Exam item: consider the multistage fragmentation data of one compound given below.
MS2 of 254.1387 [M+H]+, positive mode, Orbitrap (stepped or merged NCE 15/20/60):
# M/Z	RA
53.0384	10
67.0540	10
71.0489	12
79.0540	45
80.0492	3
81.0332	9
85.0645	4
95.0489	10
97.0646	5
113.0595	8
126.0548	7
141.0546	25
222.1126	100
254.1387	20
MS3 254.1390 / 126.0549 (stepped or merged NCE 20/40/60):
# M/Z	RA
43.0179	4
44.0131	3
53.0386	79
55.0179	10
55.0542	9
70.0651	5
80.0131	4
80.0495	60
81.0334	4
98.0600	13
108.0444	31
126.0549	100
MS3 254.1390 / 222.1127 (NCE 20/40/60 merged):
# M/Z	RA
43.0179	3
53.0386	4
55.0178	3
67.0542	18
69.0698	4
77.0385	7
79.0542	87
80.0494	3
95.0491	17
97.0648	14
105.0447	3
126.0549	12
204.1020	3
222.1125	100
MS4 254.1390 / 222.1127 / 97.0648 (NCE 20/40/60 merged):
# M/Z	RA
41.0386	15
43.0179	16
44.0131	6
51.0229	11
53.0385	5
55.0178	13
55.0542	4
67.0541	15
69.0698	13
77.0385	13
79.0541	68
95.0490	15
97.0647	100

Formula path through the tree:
C13H20NO4+, minus C7H12O2 gives C6H8NO2+
C13H20NO4+, minus CH4O gives C12H16NO3+, minus C6H7NO2 gives C6H9O+
Suggest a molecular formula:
C13H19NO4
Resolved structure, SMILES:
O=C(OC)C1CCC1C(=O)NC1CC2CCC1O2
Best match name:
methyl 2-({7-oxabicyclo[2.2.1]heptan-2-yl}carbamoyl)cyclobutane-1-carboxylate
